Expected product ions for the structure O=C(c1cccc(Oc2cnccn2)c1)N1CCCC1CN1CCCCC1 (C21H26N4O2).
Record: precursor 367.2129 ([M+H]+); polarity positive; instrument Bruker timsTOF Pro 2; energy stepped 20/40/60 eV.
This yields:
STRONG, above 30% of base peak: [171.056,199.051,282.125,367.214]
MEDIUM, 5-30%: [116.050,143.062]
WEAK, below 5%: [254.130]
Collision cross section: 195.5
